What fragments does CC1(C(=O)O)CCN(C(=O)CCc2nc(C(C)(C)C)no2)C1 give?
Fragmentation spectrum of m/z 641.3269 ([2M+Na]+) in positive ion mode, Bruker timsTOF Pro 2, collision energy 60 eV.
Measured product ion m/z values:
{[147.0189, 5] [C7H3N2O2+]; [152.0691, 13] [C6H11NNaO2+]; [212.0917, 2]; [234.0736, 64]; [276.0962, 4] [C11H15N3NaO4+]; [332.1588, 100] [C15H23N3NaO4+]}
Ion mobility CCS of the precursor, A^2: 237.8
